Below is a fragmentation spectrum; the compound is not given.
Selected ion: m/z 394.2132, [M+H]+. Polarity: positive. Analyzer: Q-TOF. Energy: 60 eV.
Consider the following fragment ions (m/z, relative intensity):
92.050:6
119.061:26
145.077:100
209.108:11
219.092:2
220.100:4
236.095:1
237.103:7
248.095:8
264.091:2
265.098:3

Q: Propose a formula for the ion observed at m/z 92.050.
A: C6H6N+
Q: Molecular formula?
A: C23H27N3O3
Q: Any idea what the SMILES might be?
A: n12cc(C)ccc1nc(COc1cccc(C(=O)N3CCCC3C(C)(C)O)c1)c2
